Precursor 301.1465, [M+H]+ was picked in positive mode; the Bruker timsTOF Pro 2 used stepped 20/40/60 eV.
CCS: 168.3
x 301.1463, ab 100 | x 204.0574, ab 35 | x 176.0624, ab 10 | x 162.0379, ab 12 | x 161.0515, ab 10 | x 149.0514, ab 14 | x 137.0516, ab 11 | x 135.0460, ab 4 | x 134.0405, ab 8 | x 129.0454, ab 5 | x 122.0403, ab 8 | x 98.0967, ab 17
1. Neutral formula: C16H17FN4O
2. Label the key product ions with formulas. 204.0574 C10H7FN3O+; 176.0624 C9H7FN3+; 161.0515 C9H6FN2+; 98.0967 C6H12N+
3. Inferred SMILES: C1CCN(C(=O)c2cnn(-c3ccccc3F)c2N)C2CC12
4. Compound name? 4-{2-azabicyclo[4.1.0]heptane-2-carbonyl}-1-(2-fluorophenyl)-1H-pyrazol-5-amine
